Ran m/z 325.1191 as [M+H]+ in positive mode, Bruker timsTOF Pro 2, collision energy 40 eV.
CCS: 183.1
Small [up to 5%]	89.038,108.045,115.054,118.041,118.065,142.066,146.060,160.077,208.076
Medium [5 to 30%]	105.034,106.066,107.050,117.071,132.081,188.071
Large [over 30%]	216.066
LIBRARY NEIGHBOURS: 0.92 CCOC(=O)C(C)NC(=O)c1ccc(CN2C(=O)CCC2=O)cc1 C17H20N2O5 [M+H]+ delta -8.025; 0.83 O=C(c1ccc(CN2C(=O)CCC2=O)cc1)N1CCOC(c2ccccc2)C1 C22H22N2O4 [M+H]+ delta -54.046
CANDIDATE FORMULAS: C18H16N2O4 (+2.5 ppm), C10H21ClN6O2S (-5.2 ppm), C10H18ClF5N4 (-6.8 ppm), C18H19ClF2O (+7.9 ppm); 62 CHNOPSFCl formulas within 10 ppm
FORMULA: C18H16N2O4
PRECURSOR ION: C18H17N2O4+
FRAGMENTS: 216.066 C12H10NO3+; 208.076 C14H10NO+; 188.071 C11H10NO2+; 160.077 C10H10NO+; 132.081 C9H10N+; 107.050 C7H7O+; 106.066 C7H8N+; 105.034 C7H5O+
NAME: 4-[(2,5-dioxopyrrolidin-1-yl)methyl]-N-(2-hydroxyphenyl)benzamide
SMILES: c1(NC(=O)c2ccc(CN3C(=O)CCC3=O)cc2)ccccc1O
